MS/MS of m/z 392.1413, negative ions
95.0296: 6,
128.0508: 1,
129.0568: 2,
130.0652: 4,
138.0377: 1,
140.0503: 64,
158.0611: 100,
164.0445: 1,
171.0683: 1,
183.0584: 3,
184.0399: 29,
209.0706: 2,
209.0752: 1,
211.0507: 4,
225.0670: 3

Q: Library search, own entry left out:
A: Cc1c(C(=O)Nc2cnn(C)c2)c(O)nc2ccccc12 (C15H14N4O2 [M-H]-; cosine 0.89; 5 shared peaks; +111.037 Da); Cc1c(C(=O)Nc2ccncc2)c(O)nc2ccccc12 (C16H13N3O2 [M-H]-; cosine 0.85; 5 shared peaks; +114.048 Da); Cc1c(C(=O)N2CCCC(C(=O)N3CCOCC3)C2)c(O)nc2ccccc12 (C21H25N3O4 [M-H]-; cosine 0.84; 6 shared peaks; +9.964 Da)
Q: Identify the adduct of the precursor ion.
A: [M-H]-
Q: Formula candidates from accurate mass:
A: C22H20FN3O3 (-0.7 ppm), C17H29ClFN3S2 (+2.6 ppm), C13H29ClFN3O5S (-3.7 ppm), C14H24F5N3O2S (-6.0 ppm); 121 CHNOPSFCl formulas within 10 ppm
Q: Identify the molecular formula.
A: C22H20FN3O3
Q: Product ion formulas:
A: 184.0399 C11H6NO2-; 158.0611 C10H8NO-; 140.0503 C10H6N-
Q: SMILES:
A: Cc1c(C(=O)N2CCN(C(=O)c3ccc(F)cc3)CC2)c(O)nc2ccccc12
Q: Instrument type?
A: Bruker timsTOF Pro 2
Q: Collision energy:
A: 60 eV
Q: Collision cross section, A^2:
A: 198.7
